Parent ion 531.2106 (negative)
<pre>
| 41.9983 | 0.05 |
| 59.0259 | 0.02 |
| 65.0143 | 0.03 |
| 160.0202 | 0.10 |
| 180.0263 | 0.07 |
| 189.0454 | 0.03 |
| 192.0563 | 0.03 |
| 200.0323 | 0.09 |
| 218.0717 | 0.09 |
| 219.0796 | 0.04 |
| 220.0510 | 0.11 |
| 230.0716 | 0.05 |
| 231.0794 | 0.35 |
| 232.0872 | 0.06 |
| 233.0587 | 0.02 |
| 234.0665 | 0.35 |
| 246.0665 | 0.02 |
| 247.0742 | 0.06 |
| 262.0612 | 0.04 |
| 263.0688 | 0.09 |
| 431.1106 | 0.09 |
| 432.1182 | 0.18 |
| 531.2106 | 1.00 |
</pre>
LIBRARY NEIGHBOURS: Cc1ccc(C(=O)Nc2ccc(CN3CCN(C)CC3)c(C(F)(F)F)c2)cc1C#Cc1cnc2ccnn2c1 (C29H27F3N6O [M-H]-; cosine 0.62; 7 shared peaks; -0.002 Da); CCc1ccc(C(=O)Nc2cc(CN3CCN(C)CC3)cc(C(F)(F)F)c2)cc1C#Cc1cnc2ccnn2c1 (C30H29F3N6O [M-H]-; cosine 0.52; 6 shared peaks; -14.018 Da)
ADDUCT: [M-H]-
CANDIDATE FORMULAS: C23H43ClFO6PS (-2.2 ppm), C23H34F6N2O3S (-2.9 ppm), C29H27F3N6O (-3.7 ppm), C27H36ClF3O5 (-4.6 ppm); 206 CHNOPSFCl formulas within 5 ppm
FORMULA: C29H27F3N6O
FRAGMENTS: 232.0872 C15H10N3-, 230.0716 C15H8N3-, 218.0717 C14H8N3-, 200.0323 C9H5F3NO-, 180.0263 C9H4F2NO-, 41.9983 CNO-
SMILES: Cc1ccc(C(=O)Nc2ccc(CN3CCN(C)CC3)c(C(F)(F)F)c2)cc1C#Cc1cnc2[nH]ncc2c1
INSTRUMENT: Orbitrap ID-X, MSn scans merged into one pseudo-MS2
COLLISION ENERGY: merged NCE 20/40/45/60
